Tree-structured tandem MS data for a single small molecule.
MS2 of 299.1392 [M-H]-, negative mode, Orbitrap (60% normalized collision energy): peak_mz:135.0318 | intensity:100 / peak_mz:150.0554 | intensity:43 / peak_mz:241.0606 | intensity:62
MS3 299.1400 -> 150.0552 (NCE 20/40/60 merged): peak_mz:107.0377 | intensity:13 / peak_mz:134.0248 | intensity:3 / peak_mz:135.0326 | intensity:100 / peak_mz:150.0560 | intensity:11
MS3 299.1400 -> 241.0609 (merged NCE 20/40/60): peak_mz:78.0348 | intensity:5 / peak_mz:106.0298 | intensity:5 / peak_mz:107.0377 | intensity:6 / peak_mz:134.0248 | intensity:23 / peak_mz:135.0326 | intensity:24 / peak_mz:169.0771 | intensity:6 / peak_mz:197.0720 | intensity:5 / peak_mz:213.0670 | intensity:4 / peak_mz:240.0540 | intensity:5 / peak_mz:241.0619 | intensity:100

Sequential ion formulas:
C17H19N2O3- -(C9H11NO)-> C8H8NO2-
C17H19N2O3- -(C4H10)-> C13H9N2O3-
{"formula": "C17H20N2O3", "smiles": "CCCOc1ccc(CNC(=O)c2cccnc2)cc1OC"}
